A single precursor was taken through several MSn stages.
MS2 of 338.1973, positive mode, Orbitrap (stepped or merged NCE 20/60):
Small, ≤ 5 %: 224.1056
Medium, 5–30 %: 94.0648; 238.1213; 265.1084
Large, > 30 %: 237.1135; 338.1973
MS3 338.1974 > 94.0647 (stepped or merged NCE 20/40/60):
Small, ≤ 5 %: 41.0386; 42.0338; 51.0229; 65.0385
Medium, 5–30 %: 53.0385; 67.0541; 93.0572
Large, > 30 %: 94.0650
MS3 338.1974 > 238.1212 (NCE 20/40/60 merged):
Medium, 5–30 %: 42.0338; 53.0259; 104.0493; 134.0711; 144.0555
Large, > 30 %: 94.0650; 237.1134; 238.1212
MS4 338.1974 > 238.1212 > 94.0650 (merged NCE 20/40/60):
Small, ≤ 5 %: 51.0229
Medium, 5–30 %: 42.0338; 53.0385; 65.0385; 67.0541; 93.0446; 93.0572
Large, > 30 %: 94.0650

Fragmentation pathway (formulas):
C19H24N5O+ -(C13H16N4O)-> C6H8N+
C19H24N5O+ -(C5H10NO)-> C14H14N4+ -(C8H6N3)-> C6H8N+
Q: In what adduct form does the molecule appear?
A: [M+H]+
Q: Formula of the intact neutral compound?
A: C19H23N5O
Q: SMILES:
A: CCCCNC(=O)Cc1c(C)nc2nc(-c3ccccc3)nn2c1C
Q: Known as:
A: N-BUTYL-2-{5,7-DIMETHYL-2-PHENYL-[1,2,4]TRIAZOLO[1,5-A]PYRIMIDIN-6-YL}ACETAMIDE
